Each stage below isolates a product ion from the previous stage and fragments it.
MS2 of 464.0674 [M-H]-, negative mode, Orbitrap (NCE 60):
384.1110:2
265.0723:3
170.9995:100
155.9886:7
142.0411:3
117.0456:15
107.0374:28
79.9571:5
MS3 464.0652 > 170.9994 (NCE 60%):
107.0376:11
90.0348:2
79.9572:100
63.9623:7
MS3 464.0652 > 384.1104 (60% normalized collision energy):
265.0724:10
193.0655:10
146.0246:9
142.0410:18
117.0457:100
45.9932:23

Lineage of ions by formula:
C21H14N5O6S- -(O3S)-> C21H14N5O3-
What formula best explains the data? C21H15N5O6S. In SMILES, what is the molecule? O=c1c(N=Nc2ccc(S(=O)(=O)O)cc2)c(-c2ccc([N+](=O)[O-])cc2)[nH]n1-c1ccccc1. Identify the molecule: PHPS1.
